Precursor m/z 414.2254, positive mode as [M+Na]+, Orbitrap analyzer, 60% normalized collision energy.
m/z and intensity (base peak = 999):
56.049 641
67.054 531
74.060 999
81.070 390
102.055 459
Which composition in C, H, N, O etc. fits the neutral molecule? C22H33NO5
What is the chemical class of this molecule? Organoheterocyclic compounds > Naphthofurans
Write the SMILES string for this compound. O(C(=O)C(NC(C)=O)C(C)C)C1CCC(C)(C)C2CCC3=C(COC3=O)C12C
Compound: Purpuride
Reported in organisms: Penicillium purpurogenum
